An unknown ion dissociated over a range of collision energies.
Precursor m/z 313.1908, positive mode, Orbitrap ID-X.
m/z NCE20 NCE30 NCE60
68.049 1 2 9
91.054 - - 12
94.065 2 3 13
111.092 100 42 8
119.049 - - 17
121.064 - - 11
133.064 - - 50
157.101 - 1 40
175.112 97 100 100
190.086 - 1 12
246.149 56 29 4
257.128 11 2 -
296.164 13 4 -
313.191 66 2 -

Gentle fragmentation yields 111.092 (C6H11N2+) as the main ion, while stronger fragmentation makes 175.112 (C12H15O+) the main ion.
Question: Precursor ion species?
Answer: [M+H]+
Question: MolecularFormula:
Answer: C19H24N2O2
Question: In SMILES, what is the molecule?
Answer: CC1(C)CCc2cc(CC(=O)NCCn3cccc3)ccc2O1
